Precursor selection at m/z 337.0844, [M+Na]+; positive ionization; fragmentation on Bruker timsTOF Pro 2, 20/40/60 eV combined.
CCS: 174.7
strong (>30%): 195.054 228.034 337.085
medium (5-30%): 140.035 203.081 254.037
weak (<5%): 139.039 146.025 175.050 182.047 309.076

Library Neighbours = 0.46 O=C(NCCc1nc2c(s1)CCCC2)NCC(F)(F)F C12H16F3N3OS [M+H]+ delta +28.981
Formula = C14H14N6OS
Rdbe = 11
Smiles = C(#N)c1ccccc1NC(=O)CCSc1nnnn1C1CC1
